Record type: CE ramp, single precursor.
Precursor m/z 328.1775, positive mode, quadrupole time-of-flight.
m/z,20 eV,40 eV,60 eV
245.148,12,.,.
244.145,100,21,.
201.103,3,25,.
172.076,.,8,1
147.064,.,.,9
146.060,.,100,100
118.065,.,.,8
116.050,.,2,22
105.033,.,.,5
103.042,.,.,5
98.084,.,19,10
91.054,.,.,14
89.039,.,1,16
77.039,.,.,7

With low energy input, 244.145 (C14H18N3O+) is the prominent product ion; with high energy input, 146.060 (C9H8NO+) is.
adduct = [M+H]+
formula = C17H21N5O2
smiles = COc1cc(CN2CCN(C)C(c3nc(C)no3)C2)ccc1C#N
name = 2-methoxy-4-{[4-methyl-3-(3-methyl-1,2,4-oxadiazol-5-yl)piperazin-1-yl]methyl}benzonitrile
